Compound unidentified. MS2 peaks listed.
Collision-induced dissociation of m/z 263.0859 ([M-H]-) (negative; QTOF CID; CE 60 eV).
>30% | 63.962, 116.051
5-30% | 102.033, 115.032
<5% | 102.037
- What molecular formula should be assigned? C13H16N2O2S
- Tentative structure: N#Cc1ccc(CS(=O)(=O)NC2CCCC2)cc1
